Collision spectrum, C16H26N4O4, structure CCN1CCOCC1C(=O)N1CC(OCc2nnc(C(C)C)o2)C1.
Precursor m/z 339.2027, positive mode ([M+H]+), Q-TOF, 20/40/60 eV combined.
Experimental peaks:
strong (>30%): 114.092 [C6H12NO+] 339.204 [C16H27N4O4+]
medium (5-30%): 226.119 [C10H16N3O3+] 84.082 [C5H10N+]
weak (<5%): 86.097 [C5H12N+]
